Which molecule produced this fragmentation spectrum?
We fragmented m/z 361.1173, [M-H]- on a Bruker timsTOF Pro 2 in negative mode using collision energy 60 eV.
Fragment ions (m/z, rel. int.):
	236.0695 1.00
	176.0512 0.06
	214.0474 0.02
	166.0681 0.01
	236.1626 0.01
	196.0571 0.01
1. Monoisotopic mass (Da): 362.1242
2. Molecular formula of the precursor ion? C19H16F3N2O2-
3. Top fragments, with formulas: 236.0695 C13H9F3N-
4. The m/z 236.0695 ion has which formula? C13H9F3N-
5. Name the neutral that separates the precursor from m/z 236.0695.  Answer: C6H7NO2
6. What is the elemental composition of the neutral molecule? C19H17F3N2O2
7. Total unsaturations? 11
8. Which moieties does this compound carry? amide; lactam; benzene ring; trifluoromethyl
9. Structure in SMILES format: C1CC(=O)NCC1C(=O)Nc1ccc(-c2ccccc2)c(C(F)(F)F)c1
